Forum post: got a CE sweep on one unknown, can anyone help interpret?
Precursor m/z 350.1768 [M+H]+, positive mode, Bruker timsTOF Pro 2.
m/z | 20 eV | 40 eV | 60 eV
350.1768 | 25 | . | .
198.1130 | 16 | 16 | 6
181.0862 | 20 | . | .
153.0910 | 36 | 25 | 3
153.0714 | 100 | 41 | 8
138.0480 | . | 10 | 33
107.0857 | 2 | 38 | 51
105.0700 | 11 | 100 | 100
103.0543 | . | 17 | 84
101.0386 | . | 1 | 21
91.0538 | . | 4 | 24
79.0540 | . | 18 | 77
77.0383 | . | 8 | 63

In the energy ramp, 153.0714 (C9H10FO+) starts as the base peak and 105.0700 (C8H9+) ends as it.
FORMULA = C19H24FNO4
SMILES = O=C(O)C12CCC(C(=O)NC(CF)c3ccccc3OC)(CC1)CC2
